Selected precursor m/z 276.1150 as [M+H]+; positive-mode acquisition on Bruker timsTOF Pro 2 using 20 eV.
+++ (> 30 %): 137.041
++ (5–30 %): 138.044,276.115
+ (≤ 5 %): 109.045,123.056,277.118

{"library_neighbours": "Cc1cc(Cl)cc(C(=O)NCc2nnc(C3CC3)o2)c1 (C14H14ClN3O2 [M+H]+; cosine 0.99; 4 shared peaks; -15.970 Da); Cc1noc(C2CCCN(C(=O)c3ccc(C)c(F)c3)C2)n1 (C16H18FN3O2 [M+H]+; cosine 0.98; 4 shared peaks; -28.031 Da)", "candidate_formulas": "C8H20Cl2FN5 (-0.9 ppm), C14H14FN3O2 (+2.6 ppm), C11H18FN3O2S (-9.6 ppm); 23 CHNOPSFCl formulas within 10 ppm", "formula": "C14H14FN3O2", "fragments": "137.041 C8H6FO+, 109.045 C7H6F+", "diagnostic_ions": "109.045 = fluorobenzyl", "smiles": "Cc1cc(F)cc(C(=O)NCc2nnc(C3CC3)o2)c1", "name": "N-[(5-cyclopropyl-1,3,4-oxadiazol-2-yl)methyl]-3-fluoro-5-methylbenzamide"}
